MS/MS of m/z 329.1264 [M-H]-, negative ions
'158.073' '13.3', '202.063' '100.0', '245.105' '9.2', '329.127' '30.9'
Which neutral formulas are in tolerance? C8H20ClFN8O3 (+1.8 ppm), C16H18N4O4 (+2.6 ppm), C13H24F2O5S (+7.3 ppm), C15H21F2N2O2P (+8.5 ppm); 56 CHNOPSFCl formulas within 10 ppm
Composition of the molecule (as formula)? C16H18N4O4
Give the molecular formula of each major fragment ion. 245.105 C12H13N4O2-; 158.073 C9H8N3-
Substructures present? carboxylic acid; amide; benzene ring; morpholine
Structural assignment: Cc1cc(-n2cncn2)ccc1C(=O)N1CCOC(CC(=O)O)C1
MS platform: Bruker timsTOF Pro 2
Collision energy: 20 eV
CCS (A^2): 176.2
